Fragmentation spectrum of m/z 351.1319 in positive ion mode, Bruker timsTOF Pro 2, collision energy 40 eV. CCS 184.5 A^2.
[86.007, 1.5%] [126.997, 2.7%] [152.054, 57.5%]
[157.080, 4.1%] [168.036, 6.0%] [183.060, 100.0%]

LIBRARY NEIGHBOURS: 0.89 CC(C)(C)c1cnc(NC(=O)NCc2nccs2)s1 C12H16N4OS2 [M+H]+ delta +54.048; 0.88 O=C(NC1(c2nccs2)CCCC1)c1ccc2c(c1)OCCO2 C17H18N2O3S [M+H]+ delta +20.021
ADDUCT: [M+H]+
FORMULA: C16H22N4OS2
FRAGMENTS: 183.060 C8H11N2OS+; 168.036 C7H8N2OS+; 152.054 C8H10NS+
SMILES: CC(C)(C)c1cnc(NC(=O)NC2(c3nccs3)CCCC2)s1
